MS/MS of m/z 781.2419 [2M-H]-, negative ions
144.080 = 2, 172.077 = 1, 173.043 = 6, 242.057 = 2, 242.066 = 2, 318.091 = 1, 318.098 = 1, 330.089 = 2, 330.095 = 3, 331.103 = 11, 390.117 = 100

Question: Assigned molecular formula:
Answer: C20H19F2NO5
Question: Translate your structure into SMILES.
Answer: C(F)(F)Oc1ccc(C(=O)N2C(C(=O)O)CCC2c2ccccc2)cc1OC
Question: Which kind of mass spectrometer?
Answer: Bruker timsTOF Pro 2
Question: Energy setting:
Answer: 40 eV
Question: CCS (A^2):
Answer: 267.2
